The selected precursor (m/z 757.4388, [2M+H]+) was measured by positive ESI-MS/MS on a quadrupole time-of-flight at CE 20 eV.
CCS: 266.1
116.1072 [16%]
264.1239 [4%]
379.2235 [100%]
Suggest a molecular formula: C20H30N2O5
What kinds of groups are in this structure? amide, alcohol, methoxy, benzene ring
Assigned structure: COc1cc(OC)cc(C(=O)NC(C(=O)NC2CCCCC2O)C(C)C)c1
